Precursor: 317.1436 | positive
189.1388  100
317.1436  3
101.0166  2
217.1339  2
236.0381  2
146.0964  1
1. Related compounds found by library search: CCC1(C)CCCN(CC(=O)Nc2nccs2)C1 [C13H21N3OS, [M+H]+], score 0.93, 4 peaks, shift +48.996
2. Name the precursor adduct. [M+H]+
3. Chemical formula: C16H20N4OS
4. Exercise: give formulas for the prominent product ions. 189.1388 C12H17N2+
5. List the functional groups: amide; tertiary amine; pyridine; piperidine; thiazole
6. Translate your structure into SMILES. O=C(CN1CCC(Cc2cccnc2)CC1)Nc1nccs1
7. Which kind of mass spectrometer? Orbitrap ID-X
8. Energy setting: 30% (normalized)
